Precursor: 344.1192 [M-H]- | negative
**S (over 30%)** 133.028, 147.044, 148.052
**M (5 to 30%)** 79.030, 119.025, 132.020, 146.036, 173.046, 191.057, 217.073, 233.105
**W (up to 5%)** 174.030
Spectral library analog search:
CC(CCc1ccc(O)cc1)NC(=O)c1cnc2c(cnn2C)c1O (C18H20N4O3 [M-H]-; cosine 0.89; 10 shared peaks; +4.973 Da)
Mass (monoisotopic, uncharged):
345.1259
So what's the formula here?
C16H19N5O2S
Assign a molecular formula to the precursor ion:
C16H18N5O2S-
Note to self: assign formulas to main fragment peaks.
233.105 C11H13N4O2-, 217.073 C10H9N4O2-, 191.057 C8H7N4O2-, 148.052 C7H6N3O-, 146.036 C7H4N3O-
Proposed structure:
CC(C)N(CCc1nccs1)C(=O)c1cnc2c(cnn2C)c1O
Best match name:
4-hydroxy-1-methyl-N-(propan-2-yl)-N-[2-(1,3-thiazol-2-yl)ethyl]-1H-pyrazolo[3,4-b]pyridine-5-carboxamide
Which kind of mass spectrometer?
Bruker timsTOF Pro 2
CE:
60 eV
Collision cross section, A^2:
183.5
